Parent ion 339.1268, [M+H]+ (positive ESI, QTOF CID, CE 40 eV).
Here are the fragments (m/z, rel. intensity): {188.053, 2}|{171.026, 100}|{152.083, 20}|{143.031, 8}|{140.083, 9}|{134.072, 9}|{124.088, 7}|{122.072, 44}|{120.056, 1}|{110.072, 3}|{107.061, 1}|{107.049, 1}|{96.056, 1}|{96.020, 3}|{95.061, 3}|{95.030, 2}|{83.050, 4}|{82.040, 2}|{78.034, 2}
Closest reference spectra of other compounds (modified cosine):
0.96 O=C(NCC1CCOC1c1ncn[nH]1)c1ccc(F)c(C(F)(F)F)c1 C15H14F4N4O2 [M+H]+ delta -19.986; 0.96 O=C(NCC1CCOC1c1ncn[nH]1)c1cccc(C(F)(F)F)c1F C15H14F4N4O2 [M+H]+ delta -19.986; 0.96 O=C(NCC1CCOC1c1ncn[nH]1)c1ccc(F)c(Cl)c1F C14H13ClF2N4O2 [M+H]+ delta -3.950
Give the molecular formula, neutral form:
C15H16F2N4O3
Deduce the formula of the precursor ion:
C15H17F2N4O3+
Annotate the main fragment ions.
171.026 C8H5F2O2+; 143.031 C7H5F2O+; 83.050 C5H7O+
Which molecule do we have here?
2,6-difluoro-3-methoxy-N-{[(2S,3S)-2-(1H-1,2,4-triazol-5-yl)oxolan-3-yl]methyl}benzamide
Which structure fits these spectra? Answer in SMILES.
COc1ccc(F)c(C(=O)NCC2CCOC2c2ncn[nH]2)c1F
